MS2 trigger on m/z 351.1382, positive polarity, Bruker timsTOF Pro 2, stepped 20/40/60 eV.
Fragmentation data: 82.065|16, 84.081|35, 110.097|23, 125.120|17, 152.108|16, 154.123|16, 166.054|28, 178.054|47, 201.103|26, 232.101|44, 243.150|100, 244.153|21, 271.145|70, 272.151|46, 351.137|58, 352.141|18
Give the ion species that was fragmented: [M+H]+
Anyone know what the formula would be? C17H22N2O4S
Enter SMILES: CC(C)(C(=O)N1CCC(Oc2ccc(C#N)cc2)CC1)S(C)(=O)=O
